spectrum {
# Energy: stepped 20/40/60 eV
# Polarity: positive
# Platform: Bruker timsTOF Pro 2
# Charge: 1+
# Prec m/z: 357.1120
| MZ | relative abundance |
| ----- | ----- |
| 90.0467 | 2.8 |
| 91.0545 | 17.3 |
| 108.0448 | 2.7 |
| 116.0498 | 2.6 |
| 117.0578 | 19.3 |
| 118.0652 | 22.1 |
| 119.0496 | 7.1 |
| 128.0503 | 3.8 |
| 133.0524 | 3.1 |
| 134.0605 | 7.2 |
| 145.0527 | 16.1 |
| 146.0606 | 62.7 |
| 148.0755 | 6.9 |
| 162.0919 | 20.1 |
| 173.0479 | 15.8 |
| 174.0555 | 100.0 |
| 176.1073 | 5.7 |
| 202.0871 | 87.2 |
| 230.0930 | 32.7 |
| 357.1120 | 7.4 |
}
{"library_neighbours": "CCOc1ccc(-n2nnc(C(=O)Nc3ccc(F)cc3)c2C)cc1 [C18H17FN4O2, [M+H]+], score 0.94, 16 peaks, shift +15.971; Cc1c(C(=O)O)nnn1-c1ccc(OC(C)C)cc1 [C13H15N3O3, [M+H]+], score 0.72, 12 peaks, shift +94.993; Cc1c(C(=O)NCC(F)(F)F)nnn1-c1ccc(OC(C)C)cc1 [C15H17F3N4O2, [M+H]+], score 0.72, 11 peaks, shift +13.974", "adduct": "[M+H]+", "candidate_formulas": "C18H17ClN4O2 (+2.0 ppm), C12H18F6O5 (-3.1 ppm), C18H16F4O3 (+3.3 ppm), C16H16ClF3N4 (+8.9 ppm); 110 CHNOPSFCl formulas within 10 ppm", "formula": "C18H17ClN4O2", "precursor_ion": "C18H18ClN4O2+", "fragments": "230.0930 C12H12N3O2+; 119.0496 C8H7O+; 91.0545 C7H7+", "smiles": "CCOc1ccc(-n2nnc(C(=O)Nc3ccccc3Cl)c2C)cc1", "name": "N-(2-chlorophenyl)-1-(4-ethoxyphenyl)-5-methyl-1H-1,2,3-triazole-4-carboxamide"}
